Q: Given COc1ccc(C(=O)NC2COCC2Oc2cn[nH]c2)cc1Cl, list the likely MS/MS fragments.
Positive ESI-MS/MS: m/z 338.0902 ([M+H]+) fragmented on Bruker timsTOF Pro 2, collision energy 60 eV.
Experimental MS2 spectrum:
169.006 (100) = C8H6ClO2+
125.987 (84)
111.000 (75) = C6H4Cl+
77.039 (62) = C6H5+
141.010 (34) = C7H6ClO+
113.016 (14) = C6H6Cl+
75.023 (9) = C6H3+
139.006 (6)
97.992 (3) = C5H3Cl+
153.982 (3)
128.002 (2)
CCS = 174.8
